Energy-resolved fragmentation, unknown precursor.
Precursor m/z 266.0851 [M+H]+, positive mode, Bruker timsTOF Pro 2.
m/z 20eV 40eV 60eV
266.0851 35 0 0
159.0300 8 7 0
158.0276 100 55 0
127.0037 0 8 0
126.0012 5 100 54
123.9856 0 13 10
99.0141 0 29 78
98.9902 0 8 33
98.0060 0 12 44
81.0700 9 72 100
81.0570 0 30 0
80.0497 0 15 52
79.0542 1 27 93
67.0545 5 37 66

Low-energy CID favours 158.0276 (C6H8NO2S+), whereas high-energy CID favours 81.0700 (C6H9+).
1. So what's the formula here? C13H15NO3S
2. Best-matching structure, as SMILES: C1(CC(=O)Nc2cc(C(=O)OC)cs2)C=CCC1
